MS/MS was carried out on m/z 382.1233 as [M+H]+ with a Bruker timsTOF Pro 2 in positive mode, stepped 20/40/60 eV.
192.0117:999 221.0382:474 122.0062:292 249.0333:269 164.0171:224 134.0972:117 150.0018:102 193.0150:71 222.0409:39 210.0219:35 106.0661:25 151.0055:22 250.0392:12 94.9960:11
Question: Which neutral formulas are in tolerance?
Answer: C15H14F3N7O2 (-0.2 ppm), C20H19N3O3S (+3.4 ppm), C14H20N7O2PS (+6.1 ppm); 126 CHNOPSFCl formulas within 10 ppm
Question: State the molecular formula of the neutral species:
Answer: C20H19N3O3S
Question: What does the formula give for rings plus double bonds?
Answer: 13
Question: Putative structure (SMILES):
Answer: Cc1oc(-c2cccs2)nc1C(=O)NCC(=O)N1CCCc2ccccc21
